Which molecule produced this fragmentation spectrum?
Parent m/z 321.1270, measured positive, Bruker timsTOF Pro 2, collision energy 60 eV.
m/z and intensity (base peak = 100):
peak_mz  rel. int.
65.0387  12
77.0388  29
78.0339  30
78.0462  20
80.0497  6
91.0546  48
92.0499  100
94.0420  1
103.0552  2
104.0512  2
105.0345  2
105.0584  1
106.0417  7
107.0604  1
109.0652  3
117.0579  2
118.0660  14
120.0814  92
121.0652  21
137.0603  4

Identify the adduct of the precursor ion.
[M+H]+
Which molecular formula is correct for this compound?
C16H20N2O3S
Can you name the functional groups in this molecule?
methoxy; sulfonamide; benzene ring; pyridine
What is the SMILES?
CCC(NS(=O)(=O)c1ccc(OC)cc1C)c1ccccn1
